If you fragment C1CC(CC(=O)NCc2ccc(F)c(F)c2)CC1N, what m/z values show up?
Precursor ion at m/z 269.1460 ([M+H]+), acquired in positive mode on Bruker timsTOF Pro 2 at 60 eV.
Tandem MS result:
dominant (> 30 %): m/z 127.036 [C7H5F2+]
intermediate (5–30 %): m/z 101.020, 107.030
minor (≤ 5 %): m/z 77.039
